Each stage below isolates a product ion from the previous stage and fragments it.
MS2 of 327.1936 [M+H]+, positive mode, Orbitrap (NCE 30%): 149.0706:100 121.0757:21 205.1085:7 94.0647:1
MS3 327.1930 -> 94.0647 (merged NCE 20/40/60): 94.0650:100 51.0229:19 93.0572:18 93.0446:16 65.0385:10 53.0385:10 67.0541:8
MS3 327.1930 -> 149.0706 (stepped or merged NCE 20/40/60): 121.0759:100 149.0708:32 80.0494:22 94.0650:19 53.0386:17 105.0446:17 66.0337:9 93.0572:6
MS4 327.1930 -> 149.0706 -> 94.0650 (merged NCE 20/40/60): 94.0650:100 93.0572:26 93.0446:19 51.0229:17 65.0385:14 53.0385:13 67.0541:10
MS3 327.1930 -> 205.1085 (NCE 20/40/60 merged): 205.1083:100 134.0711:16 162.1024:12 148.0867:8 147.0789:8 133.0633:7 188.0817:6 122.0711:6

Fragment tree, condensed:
C17H23N6O+ -(C11H15N5O)-> C6H8N+
C17H23N6O+ -(C9H14N4)-> C8H9N2O+ -(C2HNO)-> C6H8N+
C17H23N6O+ -(C7H10N2)-> C10H13N4O+
Q: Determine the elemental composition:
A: C17H22N6O
Q: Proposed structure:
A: Cn1ncc(C(=O)N2CCCC(c3ccnc(N)n3)C2)c1C1CC1
